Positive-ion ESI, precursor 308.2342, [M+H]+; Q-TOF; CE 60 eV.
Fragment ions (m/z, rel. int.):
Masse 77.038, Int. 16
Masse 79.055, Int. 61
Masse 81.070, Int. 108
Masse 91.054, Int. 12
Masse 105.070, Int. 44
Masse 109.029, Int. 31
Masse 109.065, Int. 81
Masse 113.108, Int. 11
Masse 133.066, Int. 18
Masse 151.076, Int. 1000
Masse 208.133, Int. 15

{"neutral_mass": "307.2260", "precursor_ion": "C17H30N3O2+", "fragments": "151.076 C9H11O2+, 109.065 C7H9O+, 109.029 C6H5O2+, 105.070 C8H9+, 81.070 C6H9+, 79.055 C6H7+", "formula": "C17H29N3O2", "rdbe": "5", "groups": "amide, tertiary amine, piperazine, furan", "smiles": "Cc1oc(C(C)C)cc1C(=O)NCCCN1CCN(C)CC1"}
